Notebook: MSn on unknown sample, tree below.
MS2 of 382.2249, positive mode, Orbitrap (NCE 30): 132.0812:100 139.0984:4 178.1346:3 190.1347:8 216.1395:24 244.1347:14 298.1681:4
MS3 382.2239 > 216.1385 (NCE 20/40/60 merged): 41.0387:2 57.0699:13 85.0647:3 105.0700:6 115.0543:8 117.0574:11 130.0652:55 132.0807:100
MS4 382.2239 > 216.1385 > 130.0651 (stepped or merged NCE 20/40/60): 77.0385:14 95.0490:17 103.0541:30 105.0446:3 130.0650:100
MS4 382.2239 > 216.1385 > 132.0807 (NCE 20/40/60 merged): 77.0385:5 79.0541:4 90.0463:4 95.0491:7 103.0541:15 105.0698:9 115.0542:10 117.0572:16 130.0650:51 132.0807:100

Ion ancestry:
C21H28N5O2+ -(C7H10N4O)-> C14H18NO+ -(C5H10O)-> C9H8N+
C21H28N5O2+ -(C7H10N4O)-> C14H18NO+ -(C5H8O)-> C9H10N+
1. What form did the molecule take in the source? [M+H]+
2. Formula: C21H27N5O2
3. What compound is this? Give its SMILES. Cc1nnc2n1CCN(C(=O)C1Cc3ccccc3CN1C(=O)CC(C)C)C2
